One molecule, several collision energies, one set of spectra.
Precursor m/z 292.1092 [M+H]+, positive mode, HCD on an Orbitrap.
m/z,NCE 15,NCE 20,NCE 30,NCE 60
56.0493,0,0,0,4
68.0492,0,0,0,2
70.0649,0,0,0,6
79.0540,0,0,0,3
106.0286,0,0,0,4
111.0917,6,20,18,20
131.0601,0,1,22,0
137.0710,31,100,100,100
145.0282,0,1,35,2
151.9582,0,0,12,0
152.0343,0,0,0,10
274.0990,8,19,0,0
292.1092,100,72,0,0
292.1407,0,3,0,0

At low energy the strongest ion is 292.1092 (C14H15FN3O3+), but at high energy 137.0710 (C7H9N2O+) outgrows it.
1. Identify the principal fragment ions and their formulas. 274.0990 C14H13FN3O2+; 137.0710 C7H9N2O+; 111.0917 C6H11N2+
2. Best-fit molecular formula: C14H14FN3O3
3. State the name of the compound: 2-fluoro-5-(1,3,5-trimethyl-1H-pyrazole-4-amido)benzoic acid
4. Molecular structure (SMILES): Cc1nn(C)c(C)c1C(=O)Nc1ccc(F)c(C(=O)O)c1
